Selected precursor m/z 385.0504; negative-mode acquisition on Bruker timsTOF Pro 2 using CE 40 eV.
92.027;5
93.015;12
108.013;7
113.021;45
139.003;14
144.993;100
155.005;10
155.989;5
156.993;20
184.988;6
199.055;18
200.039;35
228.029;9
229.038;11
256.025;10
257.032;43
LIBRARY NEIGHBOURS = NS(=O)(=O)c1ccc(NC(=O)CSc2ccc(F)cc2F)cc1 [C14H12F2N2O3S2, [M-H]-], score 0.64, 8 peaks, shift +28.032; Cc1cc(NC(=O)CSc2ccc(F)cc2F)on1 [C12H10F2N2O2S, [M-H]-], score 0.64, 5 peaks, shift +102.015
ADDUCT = [M-H]-
NEUTRAL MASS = 386.0570
FORMULA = C16H16F2N2O3S2
FRAGMENTS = 228.029 C13H7FNS-, 200.039 C8H10NO3S-, 156.993 C7H3F2S-, 139.003 C7H4FS-, 108.013 C2H6NO2S-
SMILES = CN(C)S(=O)(=O)c1cccc(NC(=O)CSc2ccc(F)cc2F)c1
NAME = 2-[(2,4-difluorophenyl)sulfanyl]-N-[3-(dimethylsulfamoyl)phenyl]acetamide
